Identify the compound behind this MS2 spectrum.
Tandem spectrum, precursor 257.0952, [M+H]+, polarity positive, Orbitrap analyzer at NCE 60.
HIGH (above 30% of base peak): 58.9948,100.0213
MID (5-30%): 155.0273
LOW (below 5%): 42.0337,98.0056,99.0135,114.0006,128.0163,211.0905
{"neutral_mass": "256.0882", "formula": "C11H16N2O3S", "smiles": "Cc1ncc(C(=O)NC(CC(C)C)C(=O)O)s1"}
